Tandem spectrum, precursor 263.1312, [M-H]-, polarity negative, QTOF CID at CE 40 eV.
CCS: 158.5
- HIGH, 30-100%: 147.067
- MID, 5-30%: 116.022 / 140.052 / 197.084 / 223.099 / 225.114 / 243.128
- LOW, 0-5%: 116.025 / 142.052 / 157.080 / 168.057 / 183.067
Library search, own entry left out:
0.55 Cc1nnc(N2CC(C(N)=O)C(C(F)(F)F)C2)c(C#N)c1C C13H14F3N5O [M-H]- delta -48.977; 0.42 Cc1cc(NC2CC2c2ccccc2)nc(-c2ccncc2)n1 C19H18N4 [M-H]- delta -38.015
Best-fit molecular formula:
C13H17FN4O
Main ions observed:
225.114 C13H13N4-; 147.067 C7H7N4-; 142.052 C9H6N2-
RDB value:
7
Structure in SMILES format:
c1(C)c(C)nnc(N2CCCC(F)(CO)C2)c1C#N
Compound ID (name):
3-[3-fluoro-3-(hydroxymethyl)piperidin-1-yl]-5,6-dimethylpyridazine-4-carbonitrile
